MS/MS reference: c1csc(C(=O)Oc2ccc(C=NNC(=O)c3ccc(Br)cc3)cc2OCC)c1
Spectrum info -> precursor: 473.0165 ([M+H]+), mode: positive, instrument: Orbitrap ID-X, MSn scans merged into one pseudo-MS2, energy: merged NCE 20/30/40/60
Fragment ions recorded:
75.0228 5
76.0307 10
82.9949 12
94.0412 2
110.9899 100
172.9597 5
182.9441 22
182.9552 11
274.0535 8
473.0165 28
